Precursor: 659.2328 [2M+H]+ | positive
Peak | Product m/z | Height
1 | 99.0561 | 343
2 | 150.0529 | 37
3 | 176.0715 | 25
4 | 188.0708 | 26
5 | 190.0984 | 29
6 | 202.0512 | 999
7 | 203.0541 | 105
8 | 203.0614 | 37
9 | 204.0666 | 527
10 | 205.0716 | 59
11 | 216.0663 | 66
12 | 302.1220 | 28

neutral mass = 329.1124
formula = C15H15N5O4
rdbe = 11
smiles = O=C1CN(C(=O)c2cn(-c3ccc4c(c3)OCCO4)nn2)CCN1
instrument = Bruker timsTOF Pro 2
collision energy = 60 eV
ccs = 246.2
